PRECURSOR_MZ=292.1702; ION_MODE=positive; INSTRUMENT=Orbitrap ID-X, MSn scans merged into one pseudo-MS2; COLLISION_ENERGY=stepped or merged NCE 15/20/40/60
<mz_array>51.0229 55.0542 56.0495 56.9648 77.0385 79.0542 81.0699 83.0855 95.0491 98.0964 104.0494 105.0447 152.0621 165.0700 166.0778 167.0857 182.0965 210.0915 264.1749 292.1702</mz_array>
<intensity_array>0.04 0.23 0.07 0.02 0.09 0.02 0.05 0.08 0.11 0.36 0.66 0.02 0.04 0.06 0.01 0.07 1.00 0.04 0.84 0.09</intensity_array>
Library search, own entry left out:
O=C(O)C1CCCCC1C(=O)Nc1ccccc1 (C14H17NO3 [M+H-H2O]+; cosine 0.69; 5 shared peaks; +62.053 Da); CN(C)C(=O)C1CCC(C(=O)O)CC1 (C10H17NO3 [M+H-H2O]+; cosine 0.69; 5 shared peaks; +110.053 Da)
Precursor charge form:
[M+H-H2O]+
Monoisotopic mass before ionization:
309.1729
Candidate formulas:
C15H26F3NS (-1.0 ppm), C12H25ClFN5O (+1.0 ppm), C20H23NO2 (+2.0 ppm), C10H24FN7OS (-3.9 ppm); 11 CHNOPSFCl formulas within 5 ppm
Which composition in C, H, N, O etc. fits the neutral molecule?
C20H23NO2
Which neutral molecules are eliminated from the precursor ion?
CO (carbon monoxide) to 264.1749
Key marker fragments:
77.0385 = phenyl
Hydrogen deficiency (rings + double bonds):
10
Functional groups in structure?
amide; alcohol; benzene ring
Proposed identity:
Benzenamine, N-cyclohexyl-alpha-hydroxy-alpha-phenyl-
Report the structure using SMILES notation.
O=C(NC1CCCCC1)C(O)(c1ccccc1)c1ccccc1
